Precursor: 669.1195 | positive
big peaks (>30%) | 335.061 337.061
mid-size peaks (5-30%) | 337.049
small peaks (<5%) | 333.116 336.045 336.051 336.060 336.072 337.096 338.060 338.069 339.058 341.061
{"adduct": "[2M+H]+", "formula": "C13H16ClFN2O3S", "precursor_ion": "C26H33Cl2F2N4O6S2+", "rdbe": "6", "instrument": "Bruker timsTOF Pro 2", "collision_energy": "40 eV", "ccs": "244.8"}
